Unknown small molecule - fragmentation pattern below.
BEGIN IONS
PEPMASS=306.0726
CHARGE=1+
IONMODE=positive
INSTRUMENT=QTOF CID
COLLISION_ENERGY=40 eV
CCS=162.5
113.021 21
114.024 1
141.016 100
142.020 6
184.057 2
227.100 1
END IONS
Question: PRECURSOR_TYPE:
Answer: [M+H]+
Question: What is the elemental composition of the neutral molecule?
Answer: C11H13F2N3O3S
Question: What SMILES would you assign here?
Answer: NS(=O)(=O)N1CCN(C(=O)c2ccc(F)c(F)c2)CC1
